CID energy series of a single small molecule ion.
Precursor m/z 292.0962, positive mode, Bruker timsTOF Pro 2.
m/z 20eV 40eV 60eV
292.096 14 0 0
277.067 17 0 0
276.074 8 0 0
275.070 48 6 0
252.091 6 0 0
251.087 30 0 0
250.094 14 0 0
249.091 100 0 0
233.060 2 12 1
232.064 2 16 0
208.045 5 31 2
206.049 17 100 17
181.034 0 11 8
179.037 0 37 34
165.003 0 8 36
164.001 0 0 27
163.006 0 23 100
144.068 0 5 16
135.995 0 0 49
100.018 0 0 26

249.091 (C12H14ClN4+) rules the low-energy spectrum, and 163.006 (C8H4ClN2+) rules the high-energy one.
- Give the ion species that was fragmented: [M+H]+
- What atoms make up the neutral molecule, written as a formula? C13H14ClN5O
- Any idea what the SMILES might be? NC(=O)N1CCN(c2cnc3cc(Cl)ccc3n2)CC1
